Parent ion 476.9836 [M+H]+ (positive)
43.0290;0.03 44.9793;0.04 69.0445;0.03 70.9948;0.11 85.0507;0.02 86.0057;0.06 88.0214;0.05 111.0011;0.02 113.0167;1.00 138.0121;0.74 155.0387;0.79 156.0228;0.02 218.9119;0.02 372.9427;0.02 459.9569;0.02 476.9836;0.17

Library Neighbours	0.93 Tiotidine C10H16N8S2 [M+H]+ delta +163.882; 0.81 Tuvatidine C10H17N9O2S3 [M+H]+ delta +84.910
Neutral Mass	475.9758
Formula	C14H17BrN6O2S3
Fragments	155.0387 C5H7N4S+, 138.0121 C5H4N3S+, 113.0167 C4H5N2S+, 86.0057 C3H4NS+, 70.9948 C3H3S+
Class	Benzene and substituted derivatives / Benzenesulfonamides
Smiles	NC(N)=Nc1nc(CSCCN=CNS(=O)(=O)c2ccc(Br)cc2)cs1
Name	Ebrotidine
Instrument	Orbitrap ID-X
Collision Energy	stepped or merged NCE 15/20/60
